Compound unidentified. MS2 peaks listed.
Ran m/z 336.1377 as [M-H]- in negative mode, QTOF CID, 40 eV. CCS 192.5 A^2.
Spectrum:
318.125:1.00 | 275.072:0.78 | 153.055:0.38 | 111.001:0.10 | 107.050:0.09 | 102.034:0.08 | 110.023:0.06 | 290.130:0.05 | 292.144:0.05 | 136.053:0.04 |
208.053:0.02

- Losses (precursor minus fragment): H2O (water) to 318.125
- Which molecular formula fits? C18H24ClNO3
- Report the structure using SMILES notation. CC(C)C(NC(=O)C1CCC(C(=O)O)CC1)c1ccc(Cl)cc1
